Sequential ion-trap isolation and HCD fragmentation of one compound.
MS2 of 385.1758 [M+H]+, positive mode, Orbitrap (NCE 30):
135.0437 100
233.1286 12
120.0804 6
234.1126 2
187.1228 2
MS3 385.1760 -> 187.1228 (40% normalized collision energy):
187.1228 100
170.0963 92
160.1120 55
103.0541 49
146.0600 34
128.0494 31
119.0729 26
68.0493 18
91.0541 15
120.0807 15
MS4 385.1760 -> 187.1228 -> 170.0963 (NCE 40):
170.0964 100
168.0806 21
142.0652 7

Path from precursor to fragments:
C21H25N2O5+ -(C9H10O5)-> C12H15N2+ -(H3N)-> C12H12N+
Formula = C21H24N2O5
Smiles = COc1ccc(C(=O)NCCCC(=O)NC(Cc2ccccc2)C(=O)O)cc1
